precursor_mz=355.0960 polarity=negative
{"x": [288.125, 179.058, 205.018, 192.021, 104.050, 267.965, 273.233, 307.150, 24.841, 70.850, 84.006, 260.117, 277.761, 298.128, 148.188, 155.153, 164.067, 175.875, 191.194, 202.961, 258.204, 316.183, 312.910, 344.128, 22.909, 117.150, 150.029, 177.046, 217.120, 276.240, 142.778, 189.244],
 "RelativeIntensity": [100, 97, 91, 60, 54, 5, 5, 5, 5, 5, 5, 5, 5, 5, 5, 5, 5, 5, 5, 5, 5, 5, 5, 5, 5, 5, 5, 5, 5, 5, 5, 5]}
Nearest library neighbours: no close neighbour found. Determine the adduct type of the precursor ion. [M-H]-. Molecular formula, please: C18H17ClN4O2. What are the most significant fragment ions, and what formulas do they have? 205.018 C10H6ClN2O-; 104.050 C7H6N-. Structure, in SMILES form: N1=NC1(CCC#C)CCNC(=O)c1c(-c2cccc(Cl)c2)noc1C. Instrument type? Bruker timsTOF Pro 2. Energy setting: 20/40/60 eV combined. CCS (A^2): 195.5.
